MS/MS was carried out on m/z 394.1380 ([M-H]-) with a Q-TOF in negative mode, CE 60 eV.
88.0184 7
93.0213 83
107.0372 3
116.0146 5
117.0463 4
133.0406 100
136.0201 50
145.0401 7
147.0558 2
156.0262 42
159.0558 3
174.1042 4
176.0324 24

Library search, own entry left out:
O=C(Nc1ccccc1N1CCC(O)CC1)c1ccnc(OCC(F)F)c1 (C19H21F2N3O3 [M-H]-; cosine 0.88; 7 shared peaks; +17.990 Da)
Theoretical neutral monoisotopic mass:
395.1457
What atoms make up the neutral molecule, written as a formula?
C19H20F3N3O3
Which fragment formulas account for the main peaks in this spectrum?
176.0324 C7H5F3NO-, 156.0262 C7H4F2NO-, 145.0401 C8H5N2O-, 136.0201 C7H3FNO-, 133.0406 C7H5N2O-, 116.0146 C7H2NO-, 93.0213 C5H3NO-, 88.0184 C6H2N-
Proposed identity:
N-[2-(4-hydroxypiperidin-1-yl)phenyl]-2-(2,2,2-trifluoroethoxy)pyridine-4-carboxamide
Deduced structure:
N(C(=O)c1ccnc(OCC(F)(F)F)c1)c1ccccc1N1CCC(O)CC1
